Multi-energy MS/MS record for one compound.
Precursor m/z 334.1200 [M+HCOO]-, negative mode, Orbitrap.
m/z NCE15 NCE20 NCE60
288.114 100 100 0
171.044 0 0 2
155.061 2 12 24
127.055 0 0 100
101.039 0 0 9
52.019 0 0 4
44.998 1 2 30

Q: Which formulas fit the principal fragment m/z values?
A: 288.114 C18H14N3O-; 155.061 C10H7N2-
Q: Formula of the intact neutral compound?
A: C18H15N3O
Q: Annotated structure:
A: c1(-c2ccccc2)cc(C(=O)NCc2ccccc2)cnn1
